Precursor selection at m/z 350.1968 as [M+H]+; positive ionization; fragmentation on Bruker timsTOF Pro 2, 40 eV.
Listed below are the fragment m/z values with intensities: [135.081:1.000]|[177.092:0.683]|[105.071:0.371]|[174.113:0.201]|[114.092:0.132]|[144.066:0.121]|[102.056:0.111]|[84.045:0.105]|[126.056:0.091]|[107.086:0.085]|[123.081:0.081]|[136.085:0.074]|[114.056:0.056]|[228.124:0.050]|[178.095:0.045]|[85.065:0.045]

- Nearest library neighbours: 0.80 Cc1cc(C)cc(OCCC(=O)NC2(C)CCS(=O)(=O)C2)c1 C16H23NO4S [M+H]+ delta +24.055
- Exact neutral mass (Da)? 349.1889
- Formulas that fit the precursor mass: C19H27NO5 (+1.7 ppm), C17H32FNOS2 (-4.0 ppm), C17H24FN5O2 (-5.4 ppm), C18H28N3O2P (-6.8 ppm), C17H26F3NO3 (+8.7 ppm); 29 CHNOPSFCl formulas within 10 ppm
- Proposed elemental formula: C19H27NO5
- Main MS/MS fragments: 177.092 C11H13O2+; 174.113 C8H16NO3+; 144.066 C6H10NO3+; 135.081 C9H11O+; 114.092 C6H12NO+; 105.071 C8H9+; 102.056 C4H8NO2+; 84.045 C4H6NO+
- SMILES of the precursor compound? Cc1cccc(OCCC(=O)N(CCC(=O)O)C2CCOCC2)c1C
- Identified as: 3-[3-(2,3-dimethylphenoxy)-N-(oxan-4-yl)propanamido]propanoic acid
